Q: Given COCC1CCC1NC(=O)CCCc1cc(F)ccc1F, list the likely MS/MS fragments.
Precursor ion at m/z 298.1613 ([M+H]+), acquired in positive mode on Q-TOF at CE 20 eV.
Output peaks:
84.0814 (0.56) <C5H10N+>; 116.1073 (0.08) <C6H14NO+>;
127.0357 (0.13) <C7H5F2+>; 155.0673 (0.07) <C9H9F2+>;
183.0622 (0.24) <C10H9F2O+>; 200.0889 (0.07) <C10H12F2NO+>;
266.1355 (1.00) <C15H18F2NO+>; 298.1617 (0.07) <C16H22F2NO2+>
